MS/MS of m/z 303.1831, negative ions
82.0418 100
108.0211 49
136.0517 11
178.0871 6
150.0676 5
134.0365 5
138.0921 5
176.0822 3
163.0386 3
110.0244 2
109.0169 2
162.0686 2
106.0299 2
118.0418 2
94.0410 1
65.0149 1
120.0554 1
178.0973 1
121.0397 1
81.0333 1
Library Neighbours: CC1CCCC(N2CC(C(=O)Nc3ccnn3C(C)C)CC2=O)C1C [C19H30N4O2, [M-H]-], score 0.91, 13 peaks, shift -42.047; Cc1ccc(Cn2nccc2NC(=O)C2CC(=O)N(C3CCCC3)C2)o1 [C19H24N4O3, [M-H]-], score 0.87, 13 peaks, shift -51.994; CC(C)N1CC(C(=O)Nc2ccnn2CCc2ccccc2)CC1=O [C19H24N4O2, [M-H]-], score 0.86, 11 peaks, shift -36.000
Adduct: [M-H]-
Formula: C16H24N4O2
Rdbe: 7
Smiles: n1(C(C)C)nccc1NC(=O)C1CC(=O)N(C2CCCC2)C1
Instrument: Bruker timsTOF Pro 2
Collision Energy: 60 eV
Ccs: 181.5
